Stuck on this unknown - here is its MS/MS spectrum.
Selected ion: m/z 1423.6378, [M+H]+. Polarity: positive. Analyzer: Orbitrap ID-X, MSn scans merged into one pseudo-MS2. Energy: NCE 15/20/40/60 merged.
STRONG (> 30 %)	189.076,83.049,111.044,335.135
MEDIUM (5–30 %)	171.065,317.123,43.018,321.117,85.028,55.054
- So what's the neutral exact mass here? 1422.6303
- What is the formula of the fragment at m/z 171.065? C8H11O4+
- What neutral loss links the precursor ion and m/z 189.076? C58H90O28
- Write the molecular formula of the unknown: C66H102O33
- Total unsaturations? 16
- What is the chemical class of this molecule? Terpene glycosides
- Which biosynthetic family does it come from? Terpenoids; Triterpenoids
- Which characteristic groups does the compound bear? carboxylic acid, ester, aldehyde, alcohol, glycoside
- SMILES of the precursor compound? C1(O)COC(OC2C(C)OC(OC3C(OC(=O)C45CCC(C)(C)CC4C4=CCC6C7(C)CCC(OC8OC(C(=O)O)C(O)C(O)C8OC8OC(CO)C(O)C(O)C8O)C(C)(C=O)C7CCC6(C)C4(C)CC5O)OC(C)C(OC(C)=O)C3OC3OC(CO)C(O)C3O)C(O)C2O)C(O)C1O
- Which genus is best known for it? Gypsophila
